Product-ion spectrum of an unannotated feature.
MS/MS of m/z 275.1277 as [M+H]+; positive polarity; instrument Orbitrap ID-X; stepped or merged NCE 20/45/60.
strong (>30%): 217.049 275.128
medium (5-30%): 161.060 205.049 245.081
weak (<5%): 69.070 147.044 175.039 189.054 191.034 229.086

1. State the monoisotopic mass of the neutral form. 274.1205
2. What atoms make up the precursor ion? C16H19O4+
3. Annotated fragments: 217.049 C12H9O4+; 205.049 C11H9O4+; 161.060 C10H9O2+
4. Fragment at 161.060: C10H9O2+
5. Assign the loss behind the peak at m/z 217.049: C4H10
6. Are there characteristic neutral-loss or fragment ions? 69.070 = prenyl cation
7. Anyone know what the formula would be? C16H18O4
8. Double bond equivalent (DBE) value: 8
9. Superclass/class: Phenylpropanoids and polyketides / Coumarins and derivatives
10. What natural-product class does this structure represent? Shikimates and Phenylpropanoids; Coumarins
11. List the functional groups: methoxy; benzene ring; prenyl
12. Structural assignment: COc1cc2oc(=O)ccc2c(OC)c1CC=C(C)C
13. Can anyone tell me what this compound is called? Toddaculin
14. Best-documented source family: Rutaceae
